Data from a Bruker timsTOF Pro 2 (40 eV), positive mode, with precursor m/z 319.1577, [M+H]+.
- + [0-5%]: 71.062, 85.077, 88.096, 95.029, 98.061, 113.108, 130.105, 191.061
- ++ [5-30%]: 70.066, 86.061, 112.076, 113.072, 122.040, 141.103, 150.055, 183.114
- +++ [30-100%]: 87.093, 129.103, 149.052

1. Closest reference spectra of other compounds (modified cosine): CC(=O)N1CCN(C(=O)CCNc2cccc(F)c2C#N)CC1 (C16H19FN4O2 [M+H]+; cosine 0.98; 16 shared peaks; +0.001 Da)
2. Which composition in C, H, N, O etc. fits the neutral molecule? C16H19FN4O2
3. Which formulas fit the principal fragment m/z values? 149.052 C8H6FN2+; 129.103 C6H13N2O+; 87.093 C4H11N2+
4. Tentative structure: C(CNc1ccc(F)cc1C#N)C(=O)N1CCN(C(C)=O)CC1
